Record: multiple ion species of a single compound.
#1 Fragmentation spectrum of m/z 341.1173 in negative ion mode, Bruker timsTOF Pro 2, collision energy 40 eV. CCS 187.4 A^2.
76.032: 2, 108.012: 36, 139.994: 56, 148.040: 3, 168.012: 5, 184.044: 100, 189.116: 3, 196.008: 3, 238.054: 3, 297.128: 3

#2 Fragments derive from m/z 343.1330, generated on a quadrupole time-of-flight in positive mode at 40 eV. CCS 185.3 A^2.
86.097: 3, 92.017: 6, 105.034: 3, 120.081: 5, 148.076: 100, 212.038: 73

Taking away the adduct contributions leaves 342.1246 from 341.1173 as [M-H]-, 342.1257 from 343.1330 as [M+H]+.
Molecular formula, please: C15H22N2O5S
Write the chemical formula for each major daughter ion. from the [M+H]+ precursor, 212.038 C9H10NO3S+, 92.017 C2H6NOS+
Tentative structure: CN(C)S(=O)(=O)c1ccc(C(=O)NC(C(=O)O)C(C)(C)C)cc1
